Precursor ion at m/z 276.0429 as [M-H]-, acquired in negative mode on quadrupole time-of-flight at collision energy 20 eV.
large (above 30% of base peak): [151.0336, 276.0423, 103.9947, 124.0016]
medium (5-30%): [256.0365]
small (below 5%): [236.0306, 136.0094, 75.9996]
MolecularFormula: C10H10F3N3OS
Best-matching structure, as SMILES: Cc1nn(C)c2sc(C(=O)NCC(F)(F)F)cc12
